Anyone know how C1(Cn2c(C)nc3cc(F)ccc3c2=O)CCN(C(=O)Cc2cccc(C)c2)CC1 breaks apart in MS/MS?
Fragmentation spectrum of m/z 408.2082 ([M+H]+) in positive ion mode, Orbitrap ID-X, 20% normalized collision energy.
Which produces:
abundant: m/z 408.2076 / 98.0962 / 230.1539
less abundant: m/z 276.1507
low abundance: m/z 70.0649 / 95.0488
